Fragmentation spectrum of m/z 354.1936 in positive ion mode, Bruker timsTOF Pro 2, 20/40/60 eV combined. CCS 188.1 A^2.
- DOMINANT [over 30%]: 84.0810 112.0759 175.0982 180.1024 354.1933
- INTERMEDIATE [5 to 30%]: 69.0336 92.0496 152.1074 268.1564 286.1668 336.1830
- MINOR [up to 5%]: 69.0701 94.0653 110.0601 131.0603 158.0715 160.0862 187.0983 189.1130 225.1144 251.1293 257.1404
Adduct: [M+H]+
Precursor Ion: C19H24N5O2+
Formula: C19H23N5O2
Rdbe: 11
Groups: amide; pyridine; piperidine; pyrazole
Smiles: O=C(Nc1cnn(Cc2ccccn2)c1)C1CCCN(C(=O)C2CC2)C1
